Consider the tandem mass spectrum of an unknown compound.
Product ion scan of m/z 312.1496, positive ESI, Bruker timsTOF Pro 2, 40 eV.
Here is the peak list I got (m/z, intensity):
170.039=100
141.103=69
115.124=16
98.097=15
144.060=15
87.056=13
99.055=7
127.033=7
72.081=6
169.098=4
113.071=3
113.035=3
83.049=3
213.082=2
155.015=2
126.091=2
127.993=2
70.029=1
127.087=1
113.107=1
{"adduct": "[M+H]+", "neutral_mass": "311.1416", "precursor_ion": "C13H22N5O2S+", "formula": "C13H21N5O2S", "rdbe": "6", "groups": "lactam; urea; piperazine", "name": "3-oxo-2-(propan-2-yl)-N-[5-(propan-2-yl)-1,3,4-thiadiazol-2-yl]piperazine-1-carboxamide", "smiles": "CC(C)c1nnc(NC(=O)N2CCNC(=O)C2C(C)C)s1"}
